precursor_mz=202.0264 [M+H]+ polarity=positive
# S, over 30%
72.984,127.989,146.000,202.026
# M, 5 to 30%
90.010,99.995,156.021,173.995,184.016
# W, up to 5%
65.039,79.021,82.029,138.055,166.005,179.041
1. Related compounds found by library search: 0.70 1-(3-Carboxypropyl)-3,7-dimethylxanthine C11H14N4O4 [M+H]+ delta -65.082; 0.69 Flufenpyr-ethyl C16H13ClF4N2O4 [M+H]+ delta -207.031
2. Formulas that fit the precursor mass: C6H10ClF2NS (+0.3 ppm), C8H8ClNO3 (-0.7 ppm), C6H4FN3O4 (+2.7 ppm), C4H6F3N3OS (+3.8 ppm); 5 CHNOPSFCl formulas within 5 ppm
3. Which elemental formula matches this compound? C8H8ClNO3
4. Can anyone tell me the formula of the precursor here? C8H9ClNO3+
5. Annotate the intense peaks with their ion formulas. 184.016 C8H7ClNO2+; 173.995 C6H5ClNO3+; 156.021 C7H7ClNO+; 146.000 C5H5ClNO2+; 127.989 C5H3ClNO+
6. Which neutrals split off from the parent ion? H2O (water) to 184.016; C2H4 (ethylene) to 173.995; CH2O2 (formic acid (or H2O + CO)) to 156.021
7. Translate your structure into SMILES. CCOc1ccc(Cl)c(C(=O)O)n1
8. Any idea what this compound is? 3-chloro-6-ethoxypyridine-2-carboxylic acid
9. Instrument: Orbitrap ID-X
10. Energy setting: stepped or merged NCE 20/30/60
